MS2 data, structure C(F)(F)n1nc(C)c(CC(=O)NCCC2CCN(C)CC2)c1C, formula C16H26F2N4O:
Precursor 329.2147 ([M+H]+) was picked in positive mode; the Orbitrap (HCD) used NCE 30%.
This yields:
strong (>30%): 110.0961 [C7H12N+]
medium (5-30%): 58.0649 [C3H8N+] 96.0804 [C6H10N+] 122.0961 [C8H12N+] 204.1241 289.2029 [C16H25N4O+] 309.2091 [C16H26FN4O+] 329.2143 [C16H27F2N4O+]
weak (<5%): 126.1273 [C8H16N+] 153.1383 [C9H17N2+] 188.1066
